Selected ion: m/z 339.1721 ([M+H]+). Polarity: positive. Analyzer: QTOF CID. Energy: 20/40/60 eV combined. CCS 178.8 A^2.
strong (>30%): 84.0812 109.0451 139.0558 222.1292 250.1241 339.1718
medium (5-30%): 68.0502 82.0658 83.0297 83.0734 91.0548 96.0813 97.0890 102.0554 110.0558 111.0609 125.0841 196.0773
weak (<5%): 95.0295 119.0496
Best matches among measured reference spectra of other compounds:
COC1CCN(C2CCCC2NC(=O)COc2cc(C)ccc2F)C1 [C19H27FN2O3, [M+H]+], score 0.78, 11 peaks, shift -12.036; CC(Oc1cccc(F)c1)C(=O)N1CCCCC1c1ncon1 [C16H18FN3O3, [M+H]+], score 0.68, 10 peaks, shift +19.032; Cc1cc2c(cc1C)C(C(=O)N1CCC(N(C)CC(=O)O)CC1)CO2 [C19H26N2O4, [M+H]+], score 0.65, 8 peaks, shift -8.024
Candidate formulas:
C17H23FN2O4 (+1.9 ppm), C18H24F2N2S (+5.9 ppm), C25H22O (-6.6 ppm), C15H31O4PS (-9.6 ppm), C13H19FN8O2 (+9.8 ppm); 44 CHNOPSFCl formulas within 10 ppm
Formula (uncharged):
C17H23FN2O4
Structure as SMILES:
Cc1ccc(F)c(OCC(=O)N2CCC(N(C)CC(=O)O)CC2)c1
